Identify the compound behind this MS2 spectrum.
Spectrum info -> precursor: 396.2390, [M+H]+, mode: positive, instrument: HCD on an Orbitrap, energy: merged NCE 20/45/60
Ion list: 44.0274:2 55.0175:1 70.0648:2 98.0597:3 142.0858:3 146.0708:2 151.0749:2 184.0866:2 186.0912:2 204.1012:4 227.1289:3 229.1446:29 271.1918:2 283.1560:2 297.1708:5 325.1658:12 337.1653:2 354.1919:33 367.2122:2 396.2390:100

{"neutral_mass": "395.2321", "precursor_ion": "C22H30N5O2+", "fragments": "354.1919 C19H24N5O2+, 325.1658 C18H21N4O2+, 229.1446 C13H17N4+", "neutral_losses": "C3H6 (propene) to 354.1919", "formula": "C22H29N5O2", "rdbe": "11", "groups": "amide; lactam; benzene ring; pyrrolidine; imidazole", "smiles": "CC(C)n1c(N2CC3CN(C(=O)C4CCC(=O)NC4)CC3C2)nc2ccccc21", "name": "5-{5-[1-(propan-2-yl)-1H-1,3-benzodiazol-2-yl]-octahydropyrrolo[3,4-c]pyrrole-2-carbonyl}piperidin-2-one"}
